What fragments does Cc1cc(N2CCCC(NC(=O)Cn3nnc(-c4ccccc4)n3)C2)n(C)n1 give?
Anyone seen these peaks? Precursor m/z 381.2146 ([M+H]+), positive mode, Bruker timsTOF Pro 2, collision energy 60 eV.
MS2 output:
124.0874 100 C6H10N3+
122.0715 76 C6H8N3+
178.1344 76 C10H16N3+
110.0716 62 C5H8N3+
150.1031 62 C8H12N3+
109.0762 34 C6H9N2+
83.0601 33 C4H7N2+
163.1096 30
164.1175 30 C9H14N3+
104.0500 26
162.1021 25 C9H12N3+
221.1397 23 C11H17N4O+
136.0876 21 C7H10N3+
95.0606 21 C5H7N2+
138.1031 15 C7H12N3+
137.0993 15
81.0443 14 C4H5N2+
119.0605 14 C7H7N2+
148.0873 14 C8H10N3+
77.0387 12 C6H5+
